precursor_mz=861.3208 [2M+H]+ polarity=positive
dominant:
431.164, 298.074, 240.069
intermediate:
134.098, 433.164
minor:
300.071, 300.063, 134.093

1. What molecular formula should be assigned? C22H26N2O5S
2. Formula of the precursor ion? C44H53N4O10S2+
3. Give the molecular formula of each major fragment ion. 298.074 C13H16NO5S+, 240.069 C11H14NO3S+, 134.098 C9H12N+
4. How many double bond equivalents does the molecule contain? 11
5. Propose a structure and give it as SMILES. CCN(CC)S(=O)(=O)c1ccc(C(=O)OCC(=O)N2c3ccccc3CC2C)cc1
6. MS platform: Bruker timsTOF Pro 2
7. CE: 40 eV
8. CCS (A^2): 291.1
